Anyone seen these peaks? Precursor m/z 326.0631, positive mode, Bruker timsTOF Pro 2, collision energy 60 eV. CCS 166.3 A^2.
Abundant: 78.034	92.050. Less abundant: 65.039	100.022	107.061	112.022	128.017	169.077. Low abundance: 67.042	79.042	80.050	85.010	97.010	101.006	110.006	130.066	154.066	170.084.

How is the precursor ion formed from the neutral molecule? [M+H]+. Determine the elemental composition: C13H15N3O3S2. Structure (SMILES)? CC(=O)NCc1ccc(S(=O)(=O)NCc2ccccn2)s1.
